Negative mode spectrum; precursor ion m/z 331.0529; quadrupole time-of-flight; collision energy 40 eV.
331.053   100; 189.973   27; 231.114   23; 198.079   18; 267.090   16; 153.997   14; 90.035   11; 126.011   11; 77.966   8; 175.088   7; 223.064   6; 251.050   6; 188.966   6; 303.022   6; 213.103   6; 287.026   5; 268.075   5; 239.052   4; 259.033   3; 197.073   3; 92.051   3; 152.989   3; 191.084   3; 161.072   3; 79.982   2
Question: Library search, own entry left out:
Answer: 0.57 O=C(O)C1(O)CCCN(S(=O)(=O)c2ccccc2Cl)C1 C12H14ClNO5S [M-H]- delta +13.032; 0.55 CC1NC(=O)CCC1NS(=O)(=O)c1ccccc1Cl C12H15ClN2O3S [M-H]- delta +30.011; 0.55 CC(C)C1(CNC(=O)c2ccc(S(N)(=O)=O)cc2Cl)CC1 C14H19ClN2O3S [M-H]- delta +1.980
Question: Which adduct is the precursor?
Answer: [M-H]-
Question: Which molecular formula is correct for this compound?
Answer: C13H17ClN2O4S
Question: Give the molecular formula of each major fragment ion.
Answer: 251.050 C11H11N2O3S-, 189.973 C6H5ClNO2S-, 153.997 C6H4NO2S-, 126.011 C6H5ClN-, 77.966 NO2S-
Question: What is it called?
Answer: 3-chloro-4-(3-hydroxy-2,2-dimethylpyrrolidine-1-carbonyl)benzene-1-sulfonamide
Question: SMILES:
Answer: CC1(C)C(O)CCN1C(=O)c1ccc(S(N)(=O)=O)cc1Cl
